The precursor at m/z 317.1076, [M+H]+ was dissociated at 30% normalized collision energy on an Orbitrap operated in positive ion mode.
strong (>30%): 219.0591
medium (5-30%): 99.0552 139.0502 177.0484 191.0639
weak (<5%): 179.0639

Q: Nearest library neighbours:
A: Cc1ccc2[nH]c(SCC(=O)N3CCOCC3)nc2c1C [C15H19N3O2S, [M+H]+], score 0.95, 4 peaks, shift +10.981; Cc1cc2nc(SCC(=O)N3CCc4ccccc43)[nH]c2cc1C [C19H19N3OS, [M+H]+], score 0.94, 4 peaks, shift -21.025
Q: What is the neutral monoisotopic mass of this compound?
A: 316.0994
Q: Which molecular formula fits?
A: C15H16N4O2S
Q: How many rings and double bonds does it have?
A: 10
Q: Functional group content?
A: amide, thioether, benzene ring, imidazole
Q: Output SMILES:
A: Cc1cc(NC(=O)CSc2nc3cc(C)c(C)cc3[nH]2)no1
Q: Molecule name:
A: 2-[(5,6-dimethyl-1H-benzimidazol-2-yl)sulfanyl]-N-(5-methyl-1,2-oxazol-3-yl)acetamide
